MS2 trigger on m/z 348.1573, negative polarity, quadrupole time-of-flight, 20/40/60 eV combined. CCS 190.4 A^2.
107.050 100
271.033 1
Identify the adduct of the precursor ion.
[M+HCOO]-
Formula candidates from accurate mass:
C11H24F3N3OS (-0.4 ppm), C16H21N3O3 (+2.7 ppm), C14H23F2N3S (+3.4 ppm), C9H18FN9O2 (+7.7 ppm); 20 CHNOPSFCl formulas within 10 ppm
What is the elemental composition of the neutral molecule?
C16H21N3O3
Annotate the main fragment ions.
107.050 C7H7O-
Q: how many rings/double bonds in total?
8
What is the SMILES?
Cc1cc(CNC(=O)NCC(C)Oc2ccccc2C)no1
